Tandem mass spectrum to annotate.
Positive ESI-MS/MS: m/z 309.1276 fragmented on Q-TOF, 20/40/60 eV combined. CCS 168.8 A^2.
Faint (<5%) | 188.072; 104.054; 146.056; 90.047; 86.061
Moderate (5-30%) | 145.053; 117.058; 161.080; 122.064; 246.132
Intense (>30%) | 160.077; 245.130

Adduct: [M+H]+
Formula: C15H20N2O3S
Smiles: c1[nH]c2ccc(OC)cc2c1CC(=O)NC(C)CS(C)=O
